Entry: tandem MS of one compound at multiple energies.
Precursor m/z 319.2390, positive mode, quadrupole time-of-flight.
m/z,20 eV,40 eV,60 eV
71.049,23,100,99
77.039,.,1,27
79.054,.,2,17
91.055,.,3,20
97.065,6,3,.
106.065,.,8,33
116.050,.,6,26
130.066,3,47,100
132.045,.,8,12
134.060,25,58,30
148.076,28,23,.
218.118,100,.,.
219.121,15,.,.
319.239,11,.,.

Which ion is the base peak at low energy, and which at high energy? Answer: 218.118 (C13H16NO2+) and 130.066 (C9H8N+), respectively.
Q: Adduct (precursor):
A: [M+H]+
Q: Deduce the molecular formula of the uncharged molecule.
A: C19H30N2O2
Q: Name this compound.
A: 2-{[2-(oxolan-2-yl)ethyl]amino}-N-(propan-2-yl)-N-propylbenzamide
Q: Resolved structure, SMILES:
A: N(CCC)(C(=O)c1ccccc1NCCC1CCCO1)C(C)C
